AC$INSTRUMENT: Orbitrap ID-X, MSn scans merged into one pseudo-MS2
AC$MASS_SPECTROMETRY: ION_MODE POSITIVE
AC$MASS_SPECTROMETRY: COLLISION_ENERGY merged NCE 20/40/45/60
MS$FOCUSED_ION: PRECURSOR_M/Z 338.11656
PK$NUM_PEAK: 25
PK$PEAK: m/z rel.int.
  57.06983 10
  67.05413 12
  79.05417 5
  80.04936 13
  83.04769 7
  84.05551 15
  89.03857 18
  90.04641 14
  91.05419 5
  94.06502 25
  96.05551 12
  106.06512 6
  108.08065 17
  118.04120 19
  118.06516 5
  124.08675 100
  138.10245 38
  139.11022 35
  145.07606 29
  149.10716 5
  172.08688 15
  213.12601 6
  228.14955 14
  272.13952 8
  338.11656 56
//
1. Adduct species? [M+H]+
2. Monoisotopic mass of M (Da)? 337.1096
3. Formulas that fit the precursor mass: C10H17ClF5N5 (+0.1 ppm), C15H19N3O4S (-1.0 ppm), C10H20ClN7O2S (+1.5 ppm), C12H17F2N3O6 (+2.2 ppm), C16H15N7S (-5.0 ppm); 36 CHNOPSFCl formulas within 5 ppm
4. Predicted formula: C15H19N3O4S
5. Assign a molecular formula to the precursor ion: C15H20N3O4S+
6. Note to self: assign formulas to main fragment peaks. 139.11022 C7H13N3+, 138.10245 C7H12N3+, 124.08675 C6H10N3+, 118.04120 C8H6O+, 94.06502 C6H8N+
7. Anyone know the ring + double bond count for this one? 8
8. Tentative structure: Cc1ccc(S(=O)(=O)Nc2cc(C(C)(C)C)[nH]n2)cc1C(=O)O
